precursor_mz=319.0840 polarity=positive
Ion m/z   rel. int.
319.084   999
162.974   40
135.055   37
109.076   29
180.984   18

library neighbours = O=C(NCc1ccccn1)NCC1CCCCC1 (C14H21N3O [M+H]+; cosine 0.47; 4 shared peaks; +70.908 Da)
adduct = [M+H]+
neutral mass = 318.0771
formula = C16H15ClN2O3
fragments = 135.055 C7H7N2O+
smiles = N(C(=O)Cc1cc(Cl)c2c(c1)OCCO2)c1cnccc1C
instrument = Orbitrap ID-X
collision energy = NCE 20
